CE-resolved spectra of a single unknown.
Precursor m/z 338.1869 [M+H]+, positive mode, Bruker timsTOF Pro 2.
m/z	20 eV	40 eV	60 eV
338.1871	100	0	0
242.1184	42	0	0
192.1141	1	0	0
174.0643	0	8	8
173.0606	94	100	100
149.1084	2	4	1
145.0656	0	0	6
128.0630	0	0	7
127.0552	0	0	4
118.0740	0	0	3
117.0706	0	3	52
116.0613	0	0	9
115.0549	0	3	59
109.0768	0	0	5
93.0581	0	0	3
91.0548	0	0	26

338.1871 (C20H24N3O2+) rules the low-energy spectrum, and 173.0606 (C11H9O2+) rules the high-energy one.
Fragments	242.1184 C15H16NO2+; 173.0606 C11H9O2+; 117.0706 C9H9+; 115.0549 C9H7+
Formula	C20H23N3O2
Smiles	Cc1n[nH]c(C)c1C1CCCN1C(=O)c1oc2c(C)cccc2c1C
